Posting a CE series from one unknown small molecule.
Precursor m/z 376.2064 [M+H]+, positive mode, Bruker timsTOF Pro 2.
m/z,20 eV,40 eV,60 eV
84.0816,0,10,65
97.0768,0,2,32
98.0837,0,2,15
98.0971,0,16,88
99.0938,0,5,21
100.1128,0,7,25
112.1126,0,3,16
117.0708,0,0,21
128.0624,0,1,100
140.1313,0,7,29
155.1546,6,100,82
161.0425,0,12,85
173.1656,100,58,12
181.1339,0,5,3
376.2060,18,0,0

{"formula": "C20H29N3O2S", "smiles": "CC1CN(C(=O)NCCc2csc3ccccc23)CCN1CC(C)(C)O"}
